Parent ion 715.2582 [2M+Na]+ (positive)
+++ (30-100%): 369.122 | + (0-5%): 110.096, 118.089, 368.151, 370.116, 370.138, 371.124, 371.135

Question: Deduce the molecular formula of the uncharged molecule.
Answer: C18H19FN2O4
Question: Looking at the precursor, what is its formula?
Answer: C36H38F2N4NaO8+
Question: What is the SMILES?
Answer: O=C(NCCOc1cccc(F)c1)C1CC(=O)N(Cc2ccco2)C1
Question: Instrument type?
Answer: Bruker timsTOF Pro 2
Question: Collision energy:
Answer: stepped 20/40/60 eV
Question: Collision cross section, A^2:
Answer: 250.3
